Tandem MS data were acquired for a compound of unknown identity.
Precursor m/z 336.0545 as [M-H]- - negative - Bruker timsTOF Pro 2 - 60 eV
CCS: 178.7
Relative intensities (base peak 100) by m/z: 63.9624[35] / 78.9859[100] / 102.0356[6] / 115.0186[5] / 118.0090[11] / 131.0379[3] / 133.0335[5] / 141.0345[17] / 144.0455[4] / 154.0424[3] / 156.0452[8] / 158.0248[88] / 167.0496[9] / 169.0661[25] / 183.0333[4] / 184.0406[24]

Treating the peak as [M-H]- leaves a neutral of 336.0545 + 1.0073 = 337.0618 Da.
There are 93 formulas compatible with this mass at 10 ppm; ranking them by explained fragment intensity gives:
C15H15NO6S -0.7 ppm, 100%
C9H16N5O5PS +2.4 ppm, 100%
C16H16FNO2S2 +3.3 ppm, 100%
Equal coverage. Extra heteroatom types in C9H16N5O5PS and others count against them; C15H15NO6S stands (-0.7 ppm, RDBE 9).
Here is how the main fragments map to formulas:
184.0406 C11H6NO2-, loss of C4H8O4S
158.0248 C9H4NO2-, loss of C6H10O4S
144.0455 C9H6NO-, loss of C6H8O5S
133.0335 C5H9O2S-, loss of C10H5NO4
118.0090 C4H6O2S-, loss of C11H8NO4
115.0186 C8H3O-, loss of C7H11NO5S
102.0356 C7H4N-, loss of C8H10O6S
78.9859 CH3O2S-, loss of C14H11NO4
63.9624 O2S-, loss of C15H14NO4
The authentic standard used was 5-(1-methanesulfonylcyclobutaneamido)-1-benzofuran-2-carboxylic acid, C15H15NO6S, SMILES CS(=O)(=O)C1(C(=O)Nc2ccc3oc(C(=O)O)cc3c2)CCC1.
